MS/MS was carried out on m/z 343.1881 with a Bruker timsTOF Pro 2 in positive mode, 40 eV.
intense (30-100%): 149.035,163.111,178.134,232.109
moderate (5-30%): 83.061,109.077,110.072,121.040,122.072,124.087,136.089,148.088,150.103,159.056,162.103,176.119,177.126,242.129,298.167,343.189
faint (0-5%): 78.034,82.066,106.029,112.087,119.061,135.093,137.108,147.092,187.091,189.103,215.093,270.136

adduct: [M+H]+
neutral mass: 342.1804
precursor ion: C17H23N6O2+
fragments: 232.109 C12H14N3O2+, 178.134 C10H16N3+, 149.035 C7H5N2O2+, 124.087 C6H10N3+, 110.072 C5H8N3+
formula: C17H22N6O2
groups: amide, aniline nitrogen, pyridine, piperidine, pyrazole
smiles: Cc1cc(N2CCCC(NC(=O)c3ccc(C(N)=O)nc3)C2)n(C)n1
name: N5-[1-(1,3-dimethyl-1H-pyrazol-5-yl)piperidin-3-yl]pyridine-2,5-dicarboxamide
